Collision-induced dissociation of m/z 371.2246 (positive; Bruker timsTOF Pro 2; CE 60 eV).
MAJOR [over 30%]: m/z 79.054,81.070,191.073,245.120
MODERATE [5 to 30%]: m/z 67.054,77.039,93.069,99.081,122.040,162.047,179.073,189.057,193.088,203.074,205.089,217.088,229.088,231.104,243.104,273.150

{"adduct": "[M+H]+", "neutral_mass": "370.2169", "precursor_ion": "C21H28FN4O+", "fragments": "191.073 C9H8FN4+; 81.070 C6H9+; 79.054 C6H7+", "diagnostic_ions": "77.039 = phenyl", "formula": "C21H27FN4O", "rdbe": "10", "smiles": "Fc1ccccc1-c1nnc(N2CCCC3(CC3)C2)n1CC1CCCCO1"}
